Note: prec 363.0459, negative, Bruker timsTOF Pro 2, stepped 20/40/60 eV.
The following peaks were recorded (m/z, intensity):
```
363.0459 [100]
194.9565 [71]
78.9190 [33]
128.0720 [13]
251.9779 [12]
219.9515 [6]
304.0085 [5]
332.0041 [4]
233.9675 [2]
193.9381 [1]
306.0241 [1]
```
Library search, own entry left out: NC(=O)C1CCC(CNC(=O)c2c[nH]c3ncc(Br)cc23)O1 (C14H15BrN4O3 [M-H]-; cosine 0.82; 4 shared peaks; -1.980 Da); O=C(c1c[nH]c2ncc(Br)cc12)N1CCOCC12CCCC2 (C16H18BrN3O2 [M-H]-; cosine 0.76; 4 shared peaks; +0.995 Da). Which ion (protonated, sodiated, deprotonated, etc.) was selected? [M-H]-. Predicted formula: C15H17BrN4O2. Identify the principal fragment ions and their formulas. 332.0041 C14H11BrN3O2-; 304.0085 C13H11BrN3O-; 251.9779 C9H7BrN3O-; 219.9515 C8H3BrN3-; 194.9565 C7H4BrN2-; 78.9190 Br-. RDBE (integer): 9. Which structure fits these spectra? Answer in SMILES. CNC(=O)C1CCCCN1C(=O)c1n[nH]c2ccc(Br)cc12.
